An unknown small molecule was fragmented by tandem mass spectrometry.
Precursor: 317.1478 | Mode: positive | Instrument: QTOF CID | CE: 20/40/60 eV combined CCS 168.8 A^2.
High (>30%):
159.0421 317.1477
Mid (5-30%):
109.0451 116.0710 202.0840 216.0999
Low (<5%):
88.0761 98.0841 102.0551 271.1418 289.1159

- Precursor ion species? [M+H]+
- Assigned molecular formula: C15H19F3N2O2
- Can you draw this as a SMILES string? c1cc(C(F)(F)F)ccc1CN1CCCN(CC(=O)O)CC1
